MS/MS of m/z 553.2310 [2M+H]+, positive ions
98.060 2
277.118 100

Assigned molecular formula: C14H16N2O4. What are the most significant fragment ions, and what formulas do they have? 277.118 C14H17N2O4+. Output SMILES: COC(=O)c1cccc(C(=O)NC2CC(=O)N(C)C2)c1. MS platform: Bruker timsTOF Pro 2. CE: 20 eV. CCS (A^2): 215.8.
